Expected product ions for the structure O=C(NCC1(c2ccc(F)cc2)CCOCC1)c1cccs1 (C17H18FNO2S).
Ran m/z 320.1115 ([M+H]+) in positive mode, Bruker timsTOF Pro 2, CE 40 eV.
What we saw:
{(82.995,23) <C4H3S+>, (109.045,128) <C7H6F+>, (110.990,999) <C5H3OS+>, (112.986,45), (128.017,39) <C5H6NOS+>, (147.061,58) <C10H8F+>}
CCS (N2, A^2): 170.4
